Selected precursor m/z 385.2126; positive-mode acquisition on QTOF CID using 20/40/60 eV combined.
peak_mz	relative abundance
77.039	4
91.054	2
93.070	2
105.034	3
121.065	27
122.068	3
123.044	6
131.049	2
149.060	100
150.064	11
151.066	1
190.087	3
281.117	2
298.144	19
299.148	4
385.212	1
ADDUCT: [M+H]+
NEUTRAL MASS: 384.2049
PRECURSOR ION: C22H29N2O4+
FORMULA: C22H28N2O4
RDBE: 10
GROUPS: methoxy, secondary amine, tertiary amine, benzene ring, morpholine
SMILES: C(NCC(c1ccc(OC)cc1)N1CCOCC1)c1ccc2c(c1)OCCO2
